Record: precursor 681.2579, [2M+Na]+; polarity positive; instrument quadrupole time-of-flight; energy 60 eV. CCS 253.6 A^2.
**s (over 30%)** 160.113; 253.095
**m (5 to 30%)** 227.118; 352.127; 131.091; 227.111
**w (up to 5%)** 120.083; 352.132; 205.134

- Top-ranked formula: C15H18F3N3O2
- Can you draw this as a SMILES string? O=C(CN1CCC(c2ccccc2)C1)NC(=O)NCC(F)(F)F
